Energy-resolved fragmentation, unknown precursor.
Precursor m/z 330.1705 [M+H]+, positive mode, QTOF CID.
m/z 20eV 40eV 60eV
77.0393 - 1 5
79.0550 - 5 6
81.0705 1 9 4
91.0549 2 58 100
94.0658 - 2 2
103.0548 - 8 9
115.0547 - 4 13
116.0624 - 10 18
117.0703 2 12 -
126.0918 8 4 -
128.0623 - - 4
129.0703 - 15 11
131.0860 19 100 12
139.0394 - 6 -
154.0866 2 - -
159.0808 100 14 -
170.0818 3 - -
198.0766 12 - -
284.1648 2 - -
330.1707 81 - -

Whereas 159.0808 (C11H11O+) is the most intense fragment under gentle conditions, 91.0549 (C7H7+) prevails under harsh ones.
- What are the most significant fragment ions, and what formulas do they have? 198.0766 C9H12NO4+; 159.0808 C11H11O+; 131.0860 C10H11+; 129.0703 C10H9+; 117.0703 C9H9+; 116.0624 C9H8+; 115.0547 C9H7+; 91.0549 C7H7+
- Suggest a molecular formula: C19H23NO4
- Structural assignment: O=C(N1CC2COCCC2(C(=O)O)C1)C1(Cc2ccccc2)CC1
- Record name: (3aS,7aS)-2-(1-benzylcyclopropanecarbonyl)-octahydropyrano[3,4-c]pyrrole-7a-carboxylic acid
